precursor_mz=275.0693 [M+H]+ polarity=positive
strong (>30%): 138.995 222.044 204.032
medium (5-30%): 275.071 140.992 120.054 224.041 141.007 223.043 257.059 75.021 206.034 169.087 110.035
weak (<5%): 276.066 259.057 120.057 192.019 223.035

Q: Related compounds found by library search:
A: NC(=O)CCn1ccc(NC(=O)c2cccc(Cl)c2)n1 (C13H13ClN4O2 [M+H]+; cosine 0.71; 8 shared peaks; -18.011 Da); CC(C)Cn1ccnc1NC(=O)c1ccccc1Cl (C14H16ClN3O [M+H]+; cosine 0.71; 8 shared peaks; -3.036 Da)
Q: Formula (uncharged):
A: C13H11ClN4O
Q: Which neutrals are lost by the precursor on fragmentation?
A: H2O (water) to 257.059
Q: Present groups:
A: amide, nitrile, benzene ring, pyrazole, aryl chloride
Q: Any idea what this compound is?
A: 4-chloro-N-[1-(2-cyanoethyl)-1H-pyrazol-3-yl]benzamide
Q: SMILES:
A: N#CCCn1ccc(NC(=O)c2ccc(Cl)cc2)n1
Q: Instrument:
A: Bruker timsTOF Pro 2
Q: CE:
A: 20 eV
Q: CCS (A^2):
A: 164.3
